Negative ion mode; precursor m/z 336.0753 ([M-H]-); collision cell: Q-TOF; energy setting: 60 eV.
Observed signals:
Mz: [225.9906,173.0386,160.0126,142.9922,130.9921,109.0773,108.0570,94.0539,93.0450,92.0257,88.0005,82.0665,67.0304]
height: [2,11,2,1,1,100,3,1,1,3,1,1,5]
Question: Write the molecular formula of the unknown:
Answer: C11H14F3N5O2S
Question: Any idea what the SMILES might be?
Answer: c1nn(C(C)C)cc1S(=O)(=O)Nc1cn(C)nc1C(F)(F)F
